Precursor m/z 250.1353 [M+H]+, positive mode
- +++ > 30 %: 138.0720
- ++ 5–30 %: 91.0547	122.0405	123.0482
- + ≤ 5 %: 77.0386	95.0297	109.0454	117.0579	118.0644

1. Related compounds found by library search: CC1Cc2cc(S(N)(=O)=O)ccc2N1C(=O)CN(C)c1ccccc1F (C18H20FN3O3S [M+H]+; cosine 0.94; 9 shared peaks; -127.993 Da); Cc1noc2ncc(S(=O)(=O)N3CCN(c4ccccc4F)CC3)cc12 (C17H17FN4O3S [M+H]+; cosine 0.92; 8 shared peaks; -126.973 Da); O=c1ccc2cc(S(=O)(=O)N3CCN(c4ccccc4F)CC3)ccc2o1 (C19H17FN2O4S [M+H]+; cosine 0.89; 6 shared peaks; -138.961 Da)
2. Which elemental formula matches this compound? C13H16FN3O
3. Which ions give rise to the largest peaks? 138.0720 C8H9FN+, 123.0482 C7H6FN+, 122.0405 C7H5FN+, 95.0297 C6H4F+, 91.0547 C7H7+
4. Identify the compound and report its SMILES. CC(C)c1nnc(CN(C)c2ccccc2F)o1
5. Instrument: Bruker timsTOF Pro 2
6. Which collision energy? 20/40/60 eV combined
7. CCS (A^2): 156.7
